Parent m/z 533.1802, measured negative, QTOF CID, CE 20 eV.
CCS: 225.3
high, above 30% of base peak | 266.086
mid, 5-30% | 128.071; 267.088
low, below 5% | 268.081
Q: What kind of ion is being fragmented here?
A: [2M-H]-
Q: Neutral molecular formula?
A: C13H17NO3S
Q: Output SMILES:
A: Cc1ccc(CC(=O)N2CCC(C)(C(=O)O)C2)s1
